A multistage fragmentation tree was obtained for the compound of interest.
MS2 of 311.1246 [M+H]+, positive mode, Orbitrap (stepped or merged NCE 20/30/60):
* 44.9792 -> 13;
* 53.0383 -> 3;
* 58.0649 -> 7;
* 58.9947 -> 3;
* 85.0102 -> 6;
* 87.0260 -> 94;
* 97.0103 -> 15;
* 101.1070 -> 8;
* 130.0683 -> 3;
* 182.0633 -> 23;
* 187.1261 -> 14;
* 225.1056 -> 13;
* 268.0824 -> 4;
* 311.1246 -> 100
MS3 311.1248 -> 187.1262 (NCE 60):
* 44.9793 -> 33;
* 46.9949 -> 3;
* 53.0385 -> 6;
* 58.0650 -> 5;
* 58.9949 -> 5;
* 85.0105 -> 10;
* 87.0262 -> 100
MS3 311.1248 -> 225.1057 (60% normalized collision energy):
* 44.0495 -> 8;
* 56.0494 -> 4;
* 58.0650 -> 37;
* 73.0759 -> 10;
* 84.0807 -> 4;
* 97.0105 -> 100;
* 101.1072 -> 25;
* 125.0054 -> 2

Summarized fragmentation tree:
C15H23N2OS2+ -(C6H4OS)-> C9H19N2S+
C15H23N2OS2+ -(C4H6S)-> C11H17N2OS+
Which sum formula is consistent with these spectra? C15H22N2OS2
Elucidated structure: S1CCC(N2CCCN(C(=O)Cc3ccsc3)CC2)C1
